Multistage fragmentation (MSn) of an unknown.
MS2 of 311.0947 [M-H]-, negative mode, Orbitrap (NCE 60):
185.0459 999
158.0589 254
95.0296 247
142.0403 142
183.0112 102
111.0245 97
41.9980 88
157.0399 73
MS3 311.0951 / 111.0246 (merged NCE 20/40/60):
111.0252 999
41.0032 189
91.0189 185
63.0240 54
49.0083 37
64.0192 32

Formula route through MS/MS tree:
C16H12FN4O2-, minus C10H8N4O gives C6H4FO-
formula	C16H13FN4O2
smiles	Fc1ccc(OC)c(C(=O)Nc2cccc(-c3ncn[nH]3)c2)c1
